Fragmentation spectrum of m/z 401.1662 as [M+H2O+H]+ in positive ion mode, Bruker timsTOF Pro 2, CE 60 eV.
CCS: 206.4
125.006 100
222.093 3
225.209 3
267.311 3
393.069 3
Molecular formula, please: C20H22N4O2S. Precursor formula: C20H25N4O3S+. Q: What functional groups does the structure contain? amide; tertiary amine; benzene ring; piperazine; thiophene; pyrimidine. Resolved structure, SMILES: Cc1ccc(C(=O)N2CCN(Cc3nc4ccccc4c(=O)n3C)CC2)s1.
